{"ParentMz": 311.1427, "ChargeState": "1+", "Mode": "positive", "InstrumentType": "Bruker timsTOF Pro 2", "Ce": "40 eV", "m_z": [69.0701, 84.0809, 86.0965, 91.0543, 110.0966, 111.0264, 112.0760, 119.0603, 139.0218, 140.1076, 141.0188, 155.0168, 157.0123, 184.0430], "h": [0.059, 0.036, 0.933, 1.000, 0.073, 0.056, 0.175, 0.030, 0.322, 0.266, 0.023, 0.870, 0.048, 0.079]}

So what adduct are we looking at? [M+H]+
Proposed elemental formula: C15H22N2O3S
Proposed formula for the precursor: C15H23N2O3S+
Identify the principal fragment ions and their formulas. 155.0168 C7H7O2S+; 140.1076 C8H14NO+; 139.0218 C7H7OS+; 91.0543 C7H7+; 86.0965 C5H12N+
Notable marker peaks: 84.0809 = tetrahydropyridinium (piperidine type)
Connectivity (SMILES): Cc1ccc(S(=O)(=O)NCCC(=O)N2CCCCC2)cc1
